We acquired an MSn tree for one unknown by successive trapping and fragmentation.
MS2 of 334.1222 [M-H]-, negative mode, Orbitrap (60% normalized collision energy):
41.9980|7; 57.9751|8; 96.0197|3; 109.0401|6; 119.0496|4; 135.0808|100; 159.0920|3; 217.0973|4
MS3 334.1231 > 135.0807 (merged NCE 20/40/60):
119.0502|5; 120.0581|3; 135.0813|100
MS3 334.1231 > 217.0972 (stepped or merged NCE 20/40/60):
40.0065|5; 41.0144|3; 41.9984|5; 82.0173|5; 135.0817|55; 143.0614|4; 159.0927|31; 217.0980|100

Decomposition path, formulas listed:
C16H20N3O3S- -(C7H9N3O2S)-> C9H11O-
formula: C16H21N3O3S
smiles: CC(C)c1ccc(OCC(=O)NNC(=S)NC(=O)C2CC2)cc1
